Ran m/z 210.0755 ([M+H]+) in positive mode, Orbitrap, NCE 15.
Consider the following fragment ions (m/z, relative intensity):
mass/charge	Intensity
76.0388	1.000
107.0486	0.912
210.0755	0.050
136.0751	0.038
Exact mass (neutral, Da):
209.0688
Which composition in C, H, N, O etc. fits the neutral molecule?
C10H11NO4
Class-specific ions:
107.0486 = hydroxybenzyl
Can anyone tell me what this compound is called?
4-Hydroxyphenylacetylglycine
Structure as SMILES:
O=C(O)CNC(=O)Cc1ccc(O)cc1
